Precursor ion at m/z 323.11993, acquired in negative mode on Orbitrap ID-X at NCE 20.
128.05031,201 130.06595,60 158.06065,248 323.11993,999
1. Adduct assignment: [M-H]-
2. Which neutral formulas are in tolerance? C19H17FN2O2 (-0.6 ppm), C11H19ClF2N6O (-1.5 ppm), C12H22F5O2P (-1.7 ppm), C12H14F2N8O (+4.1 ppm), C7H20F3N6O3P (-4.5 ppm); 27 CHNOPSFCl formulas within 5 ppm
3. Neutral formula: C19H17FN2O2
4. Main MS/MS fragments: 158.06065 C10H8NO-; 130.06595 C9H8N-; 128.05031 C9H6N-
5. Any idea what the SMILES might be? COc1ccc2nccc(C(=O)NCCc3ccc(F)cc3)c2c1
